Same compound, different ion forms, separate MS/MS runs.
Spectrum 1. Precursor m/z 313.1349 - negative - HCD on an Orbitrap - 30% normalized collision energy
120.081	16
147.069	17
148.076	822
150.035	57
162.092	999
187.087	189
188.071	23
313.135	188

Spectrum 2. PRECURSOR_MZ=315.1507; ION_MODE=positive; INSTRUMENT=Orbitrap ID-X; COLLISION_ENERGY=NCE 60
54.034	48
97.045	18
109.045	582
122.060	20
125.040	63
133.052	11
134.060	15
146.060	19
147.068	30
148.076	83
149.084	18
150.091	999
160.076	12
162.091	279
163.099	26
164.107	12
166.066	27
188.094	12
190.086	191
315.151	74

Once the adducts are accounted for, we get 314.1422 from 313.1349 as [M-H]-, 314.1434 from 315.1507 as [M+H]+.
- Assigned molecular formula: C18H19FN2O2
- Exercise: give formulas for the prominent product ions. from the [M-H]- precursor, 187.087 C11H11N2O-, 162.092 C10H12NO-, 148.076 C9H10NO-
- Output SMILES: O=C(COc1ccnc2c1CCCC2)NCc1ccccc1F
